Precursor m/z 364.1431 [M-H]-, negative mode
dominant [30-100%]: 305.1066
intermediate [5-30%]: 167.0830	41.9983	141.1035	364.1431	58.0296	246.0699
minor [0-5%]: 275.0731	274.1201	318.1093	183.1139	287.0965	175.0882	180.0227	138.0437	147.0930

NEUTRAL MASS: 365.1506
CANDIDATE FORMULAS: C18H24ClN3O3 (-0.7 ppm), C11H23F4N5O2S (-1.3 ppm), C9H17F6N9 (-2.0 ppm), C12H24F4N3O3P (+3.4 ppm); 36 CHNOPSFCl formulas within 5 ppm
FORMULA: C18H24ClN3O3
PRECURSOR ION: C18H23ClN3O3-
DIAGNOSTIC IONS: 41.9983 = cyanate
SMILES: CNC(=O)C1(NC(=O)CC(NC(C)=O)c2ccc(Cl)cc2)CCCC1
INSTRUMENT: Orbitrap ID-X
COLLISION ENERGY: merged NCE 20/30/60
